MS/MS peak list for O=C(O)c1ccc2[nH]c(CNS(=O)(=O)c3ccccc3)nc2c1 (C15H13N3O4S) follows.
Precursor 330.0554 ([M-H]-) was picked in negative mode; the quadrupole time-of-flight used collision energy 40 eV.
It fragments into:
m/z, relative abundance
156.0124, 1.00
129.0458, 0.14
92.0513, 0.20
CCS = 169.3
